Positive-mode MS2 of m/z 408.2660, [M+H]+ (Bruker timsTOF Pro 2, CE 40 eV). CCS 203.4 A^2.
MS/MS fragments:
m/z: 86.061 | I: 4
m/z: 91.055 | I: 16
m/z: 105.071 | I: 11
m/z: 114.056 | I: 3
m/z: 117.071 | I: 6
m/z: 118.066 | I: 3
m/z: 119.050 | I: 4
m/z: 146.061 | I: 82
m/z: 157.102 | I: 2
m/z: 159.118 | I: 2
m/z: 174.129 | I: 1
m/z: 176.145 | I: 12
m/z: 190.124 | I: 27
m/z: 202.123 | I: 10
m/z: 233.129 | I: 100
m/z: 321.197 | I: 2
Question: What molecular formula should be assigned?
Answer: C25H33N3O2
Question: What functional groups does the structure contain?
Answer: tertiary amine; urea; benzene ring; piperidine; morpholine
Question: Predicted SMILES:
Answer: O=C(NCc1ccccc1CN1CCOCC1)N1CCC(Cc2ccccc2)CC1
